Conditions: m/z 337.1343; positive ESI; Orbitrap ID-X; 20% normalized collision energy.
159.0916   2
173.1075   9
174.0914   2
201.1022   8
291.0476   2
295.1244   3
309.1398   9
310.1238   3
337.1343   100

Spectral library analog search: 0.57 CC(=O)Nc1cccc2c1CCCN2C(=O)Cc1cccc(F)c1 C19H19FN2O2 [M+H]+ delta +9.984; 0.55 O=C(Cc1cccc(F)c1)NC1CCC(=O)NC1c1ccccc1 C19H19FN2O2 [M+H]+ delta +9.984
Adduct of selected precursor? [M+H]+
How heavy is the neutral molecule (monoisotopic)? 336.1274
What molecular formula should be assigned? C20H17FN2O2
Can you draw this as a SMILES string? Cc1cc(-c2ccc3c(c2)CCN3C(=O)Cc2ccc(F)cc2)on1
Which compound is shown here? 2-(4-FLUOROPHENYL)-1-[5-(3-METHYL-1,2-OXAZOL-5-YL)-2,3-DIHYDRO-1H-INDOL-1-YL]ETHAN-1-ONE
